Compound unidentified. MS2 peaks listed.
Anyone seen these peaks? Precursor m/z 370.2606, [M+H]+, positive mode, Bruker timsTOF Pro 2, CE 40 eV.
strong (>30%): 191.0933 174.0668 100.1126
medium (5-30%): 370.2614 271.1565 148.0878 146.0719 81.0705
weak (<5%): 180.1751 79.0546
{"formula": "C21H31N5O", "smiles": "Cc1cc(C(=O)NC2CCC(N3CCC(C)CC3)CC2)c2cnn(C)c2n1"}
